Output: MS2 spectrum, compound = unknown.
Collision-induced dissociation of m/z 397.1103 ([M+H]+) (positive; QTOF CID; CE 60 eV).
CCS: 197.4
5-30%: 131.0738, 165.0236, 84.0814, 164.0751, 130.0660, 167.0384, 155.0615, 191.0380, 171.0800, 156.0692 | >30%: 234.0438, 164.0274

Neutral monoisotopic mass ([M+H]+): 397.1103 - 1.0073 = 396.1030 Da
199 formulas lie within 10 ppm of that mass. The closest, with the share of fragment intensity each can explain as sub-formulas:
C10H12F4N10O3 +0.1 ppm, 100%
C16H13FN10S +0.2 ppm, 100%
C18H16F4N4S -0.4 ppm, 100%
C17H21ClN4O3S +1.9 ppm, 100%
Explained-intensity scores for C17H21ClN4O3S and C10H12F4N10O3 are indistinguishable; the molecular formula is C17H21ClN4O3S (+1.9 ppm, RDBE 9).
Fragment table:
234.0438 C11H9ClN3O+, loss of C6H13NO2S
164.0751 C6H14NO2S+, loss of C11H8ClN3O
84.0814 C5H10N+, loss of C12H12ClN3O3S
Taken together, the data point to Cc1cc(NC(=O)N2CCC(CS(C)(=O)=O)C2)nn1-c1cccc(Cl)c1 (C17H21ClN4O3S).
Chiral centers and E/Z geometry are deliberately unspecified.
